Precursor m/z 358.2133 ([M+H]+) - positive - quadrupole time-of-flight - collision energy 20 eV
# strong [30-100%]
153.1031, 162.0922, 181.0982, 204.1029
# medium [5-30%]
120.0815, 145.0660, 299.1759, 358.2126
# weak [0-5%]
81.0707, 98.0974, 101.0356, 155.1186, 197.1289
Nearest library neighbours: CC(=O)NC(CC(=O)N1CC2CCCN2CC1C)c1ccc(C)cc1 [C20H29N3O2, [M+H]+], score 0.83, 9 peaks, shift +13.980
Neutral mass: 357.2052
Formulas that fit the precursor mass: C20H27N3O3 (+2.2 ppm), C18H32NO4P (-2.4 ppm), C10H28FN9O2S (-2.9 ppm), C16H33ClFNO4 (-6.1 ppm), C17H28F5NO (-8.6 ppm); 41 CHNOPSFCl formulas within 10 ppm
Determine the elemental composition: C20H27N3O3
Structure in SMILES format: CC(=O)NC(CC(=O)N1CC(=O)NC2CCCCC21)c1ccc(C)cc1
Putative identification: N-[1-(4-methylphenyl)-3-oxo-3-(3-oxo-decahydroquinoxalin-1-yl)propyl]acetamide
